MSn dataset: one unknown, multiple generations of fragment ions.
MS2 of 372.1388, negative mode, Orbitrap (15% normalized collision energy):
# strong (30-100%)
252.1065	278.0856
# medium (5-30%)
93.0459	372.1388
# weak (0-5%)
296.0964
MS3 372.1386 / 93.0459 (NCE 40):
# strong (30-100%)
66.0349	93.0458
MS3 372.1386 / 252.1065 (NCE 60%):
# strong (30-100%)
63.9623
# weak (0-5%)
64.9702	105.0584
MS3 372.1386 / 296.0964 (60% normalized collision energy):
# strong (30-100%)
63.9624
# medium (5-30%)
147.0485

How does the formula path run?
C19H22N3O3S-, minus C14H17NO3S gives C5H5N2-
C19H22N3O3S-, minus C6H4N2O gives C13H18NO2S-
Which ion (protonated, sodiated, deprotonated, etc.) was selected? [M-H]-. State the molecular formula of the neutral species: C19H23N3O3S. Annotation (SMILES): n1cccc(NC(=O)Nc2cccc(CS(=O)(=O)C3CCCCC3)c2)c1.
